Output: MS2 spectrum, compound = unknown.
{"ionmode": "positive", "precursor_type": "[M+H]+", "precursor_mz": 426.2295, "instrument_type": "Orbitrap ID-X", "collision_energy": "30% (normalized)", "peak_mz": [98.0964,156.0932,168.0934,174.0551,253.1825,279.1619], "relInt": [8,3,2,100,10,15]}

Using [M+H]+, the arithmetic 426.2295 - 1.0073 gives 425.2222 Da for M.
38 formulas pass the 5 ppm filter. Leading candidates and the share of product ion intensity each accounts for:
C23H28FN5O2 -1.1 ppm, 100%
C24H32N3O2P -2.3 ppm, 100%
C25H32ClN3O -2.7 ppm, 100%
C18H31N7O3S +3.1 ppm, 100%
C25H31NO5 +4.7 ppm, 100%
Candidates C23H28FN5O2 and C25H31NO5 explain the spectrum equally; C23H28FN5O2 is correct (-1.1 ppm, RDBE 12).
Explained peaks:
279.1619 C14H20FN4O+, loss of C9H9NO
253.1825 C13H22FN4+, loss of C10H7NO2
174.0551 C10H8NO2+, loss of C13H21FN4
98.0964 C6H12N+, loss of C17H17FN4O2
Matched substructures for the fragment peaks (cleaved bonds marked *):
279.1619 *C(=O)N1CCC(CN(C)c2ncnc(CC)c2F)CC1
253.1825 *N1CCC(CN(C)c2ncnc(CC)c2F)CC1
174.0551 *C(=O)c1[nH]c2ccccc2c1OC
98.0964 *CC1CCN(*)CC1
In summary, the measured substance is CCc1ncnc(N(C)CC2CCN(C(=O)c3[nH]c4ccccc4c3OC)CC2)c1F, of composition C23H28FN5O2.
